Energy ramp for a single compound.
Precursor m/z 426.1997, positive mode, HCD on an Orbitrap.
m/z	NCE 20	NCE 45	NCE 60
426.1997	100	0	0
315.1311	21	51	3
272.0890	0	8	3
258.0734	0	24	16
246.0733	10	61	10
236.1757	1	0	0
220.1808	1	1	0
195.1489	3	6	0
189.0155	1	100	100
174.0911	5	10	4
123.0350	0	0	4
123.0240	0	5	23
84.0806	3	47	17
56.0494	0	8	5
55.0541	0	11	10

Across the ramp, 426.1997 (C21H27F3N3O3+) is the base peak at the low end and 189.0155 (C8H4F3O2+) at the high end.
The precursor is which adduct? [M+H]+. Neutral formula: C21H26F3N3O3. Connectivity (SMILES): O=C(c1ccccc1OC(F)(F)F)N1CCCN(C2CCN(CC3CC3)C2=O)CC1. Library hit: 1-(CYCLOPROPYLMETHYL)-3-{4-[2-(TRIFLUOROMETHOXY)BENZOYL]-1,4-DIAZEPAN-1-YL}PYRROLIDIN-2-ONE.
